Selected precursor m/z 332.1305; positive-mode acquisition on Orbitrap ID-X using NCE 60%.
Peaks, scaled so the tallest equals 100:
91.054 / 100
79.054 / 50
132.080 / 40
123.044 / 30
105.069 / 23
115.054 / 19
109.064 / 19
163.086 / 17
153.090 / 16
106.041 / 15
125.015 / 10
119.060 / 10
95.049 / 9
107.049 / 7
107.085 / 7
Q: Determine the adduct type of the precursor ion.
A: [M+H]+
Q: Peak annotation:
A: 132.080 C9H10N+; 115.054 C9H7+; 105.069 C8H9+; 91.054 C7H7+; 79.054 C6H7+
Q: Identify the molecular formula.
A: C18H21NO3S
Q: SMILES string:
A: CCOc1ccc(S(=O)(=O)N2CCc3ccccc3C2)cc1C
